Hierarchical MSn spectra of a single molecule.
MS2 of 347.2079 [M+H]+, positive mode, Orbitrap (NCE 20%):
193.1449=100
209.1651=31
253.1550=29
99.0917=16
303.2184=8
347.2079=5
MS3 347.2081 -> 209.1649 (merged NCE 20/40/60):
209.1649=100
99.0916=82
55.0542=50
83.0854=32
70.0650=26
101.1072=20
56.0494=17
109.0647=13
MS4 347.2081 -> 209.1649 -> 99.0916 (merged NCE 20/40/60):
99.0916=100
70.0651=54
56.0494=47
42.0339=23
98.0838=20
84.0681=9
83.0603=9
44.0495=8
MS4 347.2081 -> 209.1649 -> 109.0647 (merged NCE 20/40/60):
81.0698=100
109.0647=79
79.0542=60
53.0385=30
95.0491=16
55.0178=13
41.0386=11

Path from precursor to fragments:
C18H27N4O3+ -(C6H6N2O2)-> C12H21N2O+ -(C7H10O)-> C5H11N2+
C18H27N4O3+ -(C6H6N2O2)-> C12H21N2O+ -(C5H12N2)-> C7H9O+
Question: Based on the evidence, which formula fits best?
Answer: C18H26N4O3
Question: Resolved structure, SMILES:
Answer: O=C(O)C(C(=O)N1CCN(CCc2cnccn2)CC1)C1CCCC1
